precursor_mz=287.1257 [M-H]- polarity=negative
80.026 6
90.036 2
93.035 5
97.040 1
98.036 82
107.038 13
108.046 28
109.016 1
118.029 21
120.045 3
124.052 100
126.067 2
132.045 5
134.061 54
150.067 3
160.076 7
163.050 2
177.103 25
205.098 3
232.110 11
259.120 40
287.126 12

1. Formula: C13H16N6O2
2. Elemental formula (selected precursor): C13H15N6O2-
3. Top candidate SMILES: C1CN(C(=O)Cn2cnnn2)CCN1c1ccccc1O
4. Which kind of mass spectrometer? Bruker timsTOF Pro 2
5. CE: stepped 20/40/60 eV
6. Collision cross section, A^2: 163.1
